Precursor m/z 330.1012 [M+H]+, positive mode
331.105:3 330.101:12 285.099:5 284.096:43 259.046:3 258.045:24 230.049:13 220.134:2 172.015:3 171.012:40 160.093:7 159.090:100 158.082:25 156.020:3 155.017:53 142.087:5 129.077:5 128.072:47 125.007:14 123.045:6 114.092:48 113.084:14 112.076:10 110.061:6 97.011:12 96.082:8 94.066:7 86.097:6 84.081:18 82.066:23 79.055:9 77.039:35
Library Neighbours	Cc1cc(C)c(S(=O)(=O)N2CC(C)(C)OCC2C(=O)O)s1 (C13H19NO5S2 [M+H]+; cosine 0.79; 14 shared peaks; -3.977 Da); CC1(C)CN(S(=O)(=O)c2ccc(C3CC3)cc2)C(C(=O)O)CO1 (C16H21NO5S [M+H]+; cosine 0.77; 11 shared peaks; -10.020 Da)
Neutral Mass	329.0933
Formula	C14H19NO6S
Fragments	284.096 C13H18NO4S+; 171.012 C7H7O3S+; 159.090 C7H13NO3+; 158.082 C7H12NO3+; 155.017 C7H7O2S+; 128.072 C6H10NO2+; 114.092 C6H12NO+; 77.039 C6H5+
Diagnostic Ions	77.039 = phenyl
Groups	carboxylic acid, methoxy, sulfonamide, benzene ring, morpholine
Name	4-(2-methoxybenzenesulfonyl)-6,6-dimethylmorpholine-3-carboxylic acid
Smiles	COc1ccccc1S(=O)(=O)N1CC(C)(C)OCC1C(=O)O
Instrument	Bruker timsTOF Pro 2
Collision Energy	stepped 20/40/60 eV
Ccs	163.1
